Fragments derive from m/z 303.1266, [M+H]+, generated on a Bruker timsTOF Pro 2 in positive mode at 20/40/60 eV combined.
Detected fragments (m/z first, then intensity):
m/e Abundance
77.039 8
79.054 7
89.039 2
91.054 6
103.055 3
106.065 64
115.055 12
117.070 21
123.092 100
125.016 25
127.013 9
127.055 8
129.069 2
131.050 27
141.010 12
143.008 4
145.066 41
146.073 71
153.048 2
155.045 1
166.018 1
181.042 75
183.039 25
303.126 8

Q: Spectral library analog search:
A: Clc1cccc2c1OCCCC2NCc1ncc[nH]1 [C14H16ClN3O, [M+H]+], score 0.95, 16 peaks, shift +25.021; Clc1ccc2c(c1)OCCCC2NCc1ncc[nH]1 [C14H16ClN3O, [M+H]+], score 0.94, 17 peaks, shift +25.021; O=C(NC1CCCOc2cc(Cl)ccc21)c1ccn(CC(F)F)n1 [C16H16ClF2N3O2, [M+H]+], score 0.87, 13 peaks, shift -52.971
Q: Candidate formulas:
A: C17H19ClN2O (+2.4 ppm), C12H25ClFO3P (-6.8 ppm), C20H15FN2 (-8.6 ppm); 41 CHNOPSFCl formulas within 10 ppm
Q: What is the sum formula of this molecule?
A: C17H19ClN2O
Q: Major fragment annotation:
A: 181.042 C10H10ClO+, 145.066 C10H9O+, 131.050 C9H7O+, 123.092 C7H11N2+, 106.065 C7H8N+
Q: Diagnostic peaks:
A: 125.016 = chlorobenzyl, 77.039 = phenyl
Q: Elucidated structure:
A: O1CCCC(NCc2ncccc2C)c2cccc(Cl)c21
